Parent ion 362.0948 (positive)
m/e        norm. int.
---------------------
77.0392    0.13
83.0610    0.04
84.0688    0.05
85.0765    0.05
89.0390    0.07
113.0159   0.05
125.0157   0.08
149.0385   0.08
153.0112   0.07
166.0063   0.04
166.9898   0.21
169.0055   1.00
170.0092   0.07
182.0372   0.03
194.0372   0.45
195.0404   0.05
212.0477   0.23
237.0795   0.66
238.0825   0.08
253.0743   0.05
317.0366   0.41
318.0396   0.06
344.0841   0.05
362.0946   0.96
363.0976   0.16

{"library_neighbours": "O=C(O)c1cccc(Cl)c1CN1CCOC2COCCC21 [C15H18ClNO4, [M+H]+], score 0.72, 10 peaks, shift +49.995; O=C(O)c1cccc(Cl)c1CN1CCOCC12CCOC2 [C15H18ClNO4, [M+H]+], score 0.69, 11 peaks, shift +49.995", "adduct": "[M+H]+", "formula": "C14H20ClN3O4S", "fragments": "317.0366 C12H14ClN2O4S+, 237.0795 C12H14ClN2O+, 212.0477 C10H11ClNO2+, 194.0372 C10H9ClNO+, 169.0055 C8H6ClO2+", "diagnostic_ions": "125.0157 = chlorobenzyl, 77.0392 = phenyl", "name": "3-chloro-2-{[4-(dimethylsulfamoyl)piperazin-1-yl]methyl}benzoic acid", "smiles": "CN(C)S(=O)(=O)N1CCN(Cc2c(Cl)cccc2C(=O)O)CC1", "instrument": "Bruker timsTOF Pro 2", "collision_energy": "stepped 20/40/60 eV", "ccs": "177.8"}
